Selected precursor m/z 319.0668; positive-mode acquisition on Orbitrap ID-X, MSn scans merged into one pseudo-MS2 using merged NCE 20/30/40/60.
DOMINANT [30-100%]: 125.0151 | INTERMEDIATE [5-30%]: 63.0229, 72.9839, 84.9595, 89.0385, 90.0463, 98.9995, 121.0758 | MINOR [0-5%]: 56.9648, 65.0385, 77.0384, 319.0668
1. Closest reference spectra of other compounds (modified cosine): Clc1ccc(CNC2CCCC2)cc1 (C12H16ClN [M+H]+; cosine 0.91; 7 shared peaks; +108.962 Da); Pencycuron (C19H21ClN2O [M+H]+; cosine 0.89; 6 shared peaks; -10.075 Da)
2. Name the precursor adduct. [M+H]+
3. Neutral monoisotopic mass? 318.0594
4. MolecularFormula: C16H15ClN2OS
5. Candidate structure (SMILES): S(CC(=O)NN=Cc1ccccc1)Cc1ccc(Cl)cc1
6. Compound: N'-benzylidene-2-[(4-chlorobenzyl)sulfanyl]acetohydrazide
